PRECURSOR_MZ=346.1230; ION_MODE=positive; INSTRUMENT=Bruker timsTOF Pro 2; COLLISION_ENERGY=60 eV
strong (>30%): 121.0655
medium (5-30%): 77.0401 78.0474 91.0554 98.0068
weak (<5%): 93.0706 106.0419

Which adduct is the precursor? [M+H]+. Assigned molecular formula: C17H19N3O3S. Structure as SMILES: COc1ccc(CN2CC(C(=O)NCc3nccs3)CC2=O)cc1.
